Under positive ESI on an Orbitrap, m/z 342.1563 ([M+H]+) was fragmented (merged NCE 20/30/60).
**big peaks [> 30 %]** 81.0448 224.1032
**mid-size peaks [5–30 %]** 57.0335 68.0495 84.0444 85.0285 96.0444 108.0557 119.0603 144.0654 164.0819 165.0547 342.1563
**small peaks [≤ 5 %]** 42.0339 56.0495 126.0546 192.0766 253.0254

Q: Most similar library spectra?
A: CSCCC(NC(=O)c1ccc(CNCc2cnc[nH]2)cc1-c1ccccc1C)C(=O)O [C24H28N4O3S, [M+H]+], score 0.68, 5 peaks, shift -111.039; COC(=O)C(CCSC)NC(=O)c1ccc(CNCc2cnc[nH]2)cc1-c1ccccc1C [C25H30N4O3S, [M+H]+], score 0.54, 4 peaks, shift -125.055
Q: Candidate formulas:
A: C16H27Cl2F2N (+0.5 ppm), C17H19N5O3 (+0.7 ppm), C11H25Cl2N7O (-2.2 ppm), C14H23ClF3N3O (+2.5 ppm), C11H20N9O2P (+3.7 ppm); 22 CHNOPSFCl formulas within 5 ppm
Q: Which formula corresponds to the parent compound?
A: C17H19N5O3
Q: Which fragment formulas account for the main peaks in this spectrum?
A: 224.1032 C10H14N3O3+; 164.0819 C8H10N3O+; 119.0603 C7H7N2+; 108.0557 C5H6N3+; 96.0444 C5H6NO+; 84.0444 C4H6NO+; 81.0448 C4H5N2+; 68.0495 C4H6N+
Q: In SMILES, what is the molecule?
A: N(C(=O)Cn1cccn1)C(C)(Cn1cnc2ccccc21)C(=O)OC
